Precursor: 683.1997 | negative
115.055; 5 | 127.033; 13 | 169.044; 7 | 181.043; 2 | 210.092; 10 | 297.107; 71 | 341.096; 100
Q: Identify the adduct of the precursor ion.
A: [2M-H]-
Q: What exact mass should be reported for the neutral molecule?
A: 342.1038
Q: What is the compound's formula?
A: C18H18N2O3S
Q: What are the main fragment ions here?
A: 341.096 C18H17N2O3S-; 297.107 C17H17N2OS-; 169.044 C7H9N2OS-; 127.033 C5H7N2S-; 115.055 C9H7-
Q: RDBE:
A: 11
Q: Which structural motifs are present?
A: carboxylic acid, amide, benzene ring, thiazole
Q: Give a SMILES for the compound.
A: O=C(O)c1csc(CCNC(=O)C2CC23CCc2ccccc23)n1
Q: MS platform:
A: Bruker timsTOF Pro 2
Q: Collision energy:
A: stepped 20/40/60 eV
Q: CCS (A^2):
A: 245.6
